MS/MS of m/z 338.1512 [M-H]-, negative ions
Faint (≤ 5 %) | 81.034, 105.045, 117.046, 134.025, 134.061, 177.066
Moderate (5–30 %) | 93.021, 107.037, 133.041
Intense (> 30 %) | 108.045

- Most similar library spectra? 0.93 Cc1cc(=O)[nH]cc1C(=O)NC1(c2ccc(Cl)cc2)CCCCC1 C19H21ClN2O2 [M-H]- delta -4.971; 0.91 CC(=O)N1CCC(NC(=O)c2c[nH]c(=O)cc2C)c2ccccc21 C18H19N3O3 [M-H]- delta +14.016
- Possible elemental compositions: C10H23FN7O3P (+0.2 ppm), C19H21N3O3 (+0.5 ppm), C11H25N5O5S (+2.5 ppm), C13H22N7O2P (+3.6 ppm); 45 CHNOPSFCl formulas within 10 ppm
- Formula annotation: C19H21N3O3
- Annotation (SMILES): c1cc(C)c(C(=O)NC2CCCN(Cc3ccccc3)C2=O)c(O)n1
- Instrument: Bruker timsTOF Pro 2
- Which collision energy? 60 eV
- CCS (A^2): 193.5
